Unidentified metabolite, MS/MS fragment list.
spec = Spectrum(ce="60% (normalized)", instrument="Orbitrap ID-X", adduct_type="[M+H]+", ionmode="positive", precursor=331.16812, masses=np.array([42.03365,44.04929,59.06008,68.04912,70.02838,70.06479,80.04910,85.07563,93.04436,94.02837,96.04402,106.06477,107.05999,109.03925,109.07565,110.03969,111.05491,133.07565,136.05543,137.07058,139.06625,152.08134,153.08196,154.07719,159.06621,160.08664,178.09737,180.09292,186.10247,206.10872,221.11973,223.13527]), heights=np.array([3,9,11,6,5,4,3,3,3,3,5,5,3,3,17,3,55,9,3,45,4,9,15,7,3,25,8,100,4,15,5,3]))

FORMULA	C16H19FN6O
GROUPS	aniline nitrogen, piperazine, pyrimidine, aryl fluoride
SMILES	Cn1cnc(N2CCN(c3ncnc(C4CC4)c3F)CC2)cc1=O
